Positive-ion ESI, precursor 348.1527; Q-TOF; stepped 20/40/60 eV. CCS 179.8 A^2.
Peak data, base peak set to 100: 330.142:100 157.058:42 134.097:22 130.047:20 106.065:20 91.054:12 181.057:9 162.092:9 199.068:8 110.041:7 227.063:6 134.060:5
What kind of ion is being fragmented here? [M+H]+. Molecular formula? C18H19F2N3O2. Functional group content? amide, aniline nitrogen, benzene ring, aryl fluoride. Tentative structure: CCN(C(=O)CNc1cc(F)c(F)cc1NC(C)=O)c1ccccc1.
